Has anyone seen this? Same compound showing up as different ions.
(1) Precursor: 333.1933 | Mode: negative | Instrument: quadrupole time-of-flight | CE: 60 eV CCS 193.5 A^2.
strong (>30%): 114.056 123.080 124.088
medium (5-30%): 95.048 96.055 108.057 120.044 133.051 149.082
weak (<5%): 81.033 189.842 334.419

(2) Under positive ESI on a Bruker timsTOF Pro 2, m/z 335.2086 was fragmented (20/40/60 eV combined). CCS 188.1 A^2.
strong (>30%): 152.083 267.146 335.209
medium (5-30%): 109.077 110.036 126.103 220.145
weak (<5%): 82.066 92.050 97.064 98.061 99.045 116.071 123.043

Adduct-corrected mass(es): 334.2006 from 333.1933 as [M-H]-; 334.2013 from 335.2086 as [M+H]+.
{"formula": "C17H26N4O3", "fragments": "from the [M-H]- precursor, 149.082 C7H9N4-, 124.088 C6H10N3-, 114.056 C5H8NO2-", "smiles": "CCCc1c(NC(=O)NC2CC(C(=O)O)C2)cnn1C1CCCC1"}
